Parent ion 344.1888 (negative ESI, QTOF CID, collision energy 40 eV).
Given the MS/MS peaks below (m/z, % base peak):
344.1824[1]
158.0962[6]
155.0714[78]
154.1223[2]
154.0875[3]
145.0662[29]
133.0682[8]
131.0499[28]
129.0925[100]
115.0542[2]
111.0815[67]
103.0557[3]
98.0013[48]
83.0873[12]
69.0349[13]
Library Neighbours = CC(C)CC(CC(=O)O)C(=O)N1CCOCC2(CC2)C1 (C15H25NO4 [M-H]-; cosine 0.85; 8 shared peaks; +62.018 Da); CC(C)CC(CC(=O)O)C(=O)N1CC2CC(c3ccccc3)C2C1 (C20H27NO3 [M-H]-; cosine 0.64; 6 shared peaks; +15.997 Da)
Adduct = [M-H]-
Candidate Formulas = C17H31NO4S (-3.8 ppm), C15H25F2N5O2 (-4.5 ppm), C20H27NO4 (+6.0 ppm), C17H29ClFN3O (-6.5 ppm), C19H33Cl2N (-8.5 ppm); 29 CHNOPSFCl formulas within 10 ppm
Formula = C20H27NO4
Rdbe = 8
Name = 3-({2,3-dihydrospiro[indene-1,2'-morpholin]-4'-yl}carbonyl)-5-methylhexanoic acid
Smiles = CC(C)CC(CC(=O)O)C(=O)N1CCOC2(CCc3ccccc32)C1
